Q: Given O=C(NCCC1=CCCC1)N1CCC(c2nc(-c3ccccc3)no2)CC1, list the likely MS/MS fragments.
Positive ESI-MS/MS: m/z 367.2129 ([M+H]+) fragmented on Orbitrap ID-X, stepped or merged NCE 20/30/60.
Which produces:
56.0493:0.07 (C3H6N+); 67.0540:0.38 (C5H7+); 84.0806:0.20 (C5H10N+); 94.0650:0.04 (C6H8N+); 95.0490:0.09 (C6H7O+); 95.0854:0.10 (C7H11+); 110.0599:0.10 (C6H8NO+); 112.0756:0.14 (C6H10NO+); 145.0396:0.97 (C8H5N2O+); 228.1135:0.15 (C13H14N3O+); 230.1291:0.13 (C13H16N3O+); 256.1082:1.00 (C14H14N3O2+); 273.1351:0.39 (C14H17N4O2+); 274.1191:0.08; 285.1351:0.05 (C15H17N4O2+); 367.2127:0.13 (C21H27N4O2+)
